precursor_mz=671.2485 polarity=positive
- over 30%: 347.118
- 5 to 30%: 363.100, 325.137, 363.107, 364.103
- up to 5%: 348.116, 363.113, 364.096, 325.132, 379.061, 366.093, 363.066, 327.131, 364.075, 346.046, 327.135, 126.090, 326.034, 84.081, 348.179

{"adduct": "[2M+Na]+", "formula": "C16H21FN2O2S", "groups": "amide, thioether, benzene ring, piperidine, aryl fluoride", "smiles": "CC(=O)N1CCC(NC(=O)CSCc2cccc(F)c2)CC1", "name": "N-(1-acetylpiperidin-4-yl)-2-{[(3-fluorophenyl)methyl]sulfanyl}acetamide", "instrument": "Bruker timsTOF Pro 2", "collision_energy": "40 eV", "ccs": "244.9"}
